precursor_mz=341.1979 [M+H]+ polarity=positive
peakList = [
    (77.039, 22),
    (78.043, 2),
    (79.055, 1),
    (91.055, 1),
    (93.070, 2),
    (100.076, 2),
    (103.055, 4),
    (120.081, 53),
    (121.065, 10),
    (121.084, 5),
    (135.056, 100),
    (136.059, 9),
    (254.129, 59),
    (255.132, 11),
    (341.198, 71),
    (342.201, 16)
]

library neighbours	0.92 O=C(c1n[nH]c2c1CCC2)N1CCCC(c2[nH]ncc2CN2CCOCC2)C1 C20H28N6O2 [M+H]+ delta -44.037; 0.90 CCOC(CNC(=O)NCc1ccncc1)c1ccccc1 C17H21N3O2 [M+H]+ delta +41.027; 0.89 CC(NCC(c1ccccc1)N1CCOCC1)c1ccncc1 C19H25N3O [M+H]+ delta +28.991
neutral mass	340.1899
candidate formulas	C19H24N4O2 (+2.1 ppm), C16H28ClF3N2 (+3.9 ppm), C16H34ClO3P (-8.2 ppm); 39 CHNOPSFCl formulas within 10 ppm
formula	C19H24N4O2
neutral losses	C4H9NO (morpholine) to 254.129
diagnostic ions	77.039 = phenyl
smiles	O=C(Nc1ccc(CCN2CCOCC2)cc1)c1cc(C2CC2)[nH]n1
name	5-cyclopropyl-N-{4-[2-(morpholin-4-yl)ethyl]phenyl}-1H-pyrazole-3-carboxamide
instrument	Bruker timsTOF Pro 2
collision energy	20/40/60 eV combined
ccs	192.7
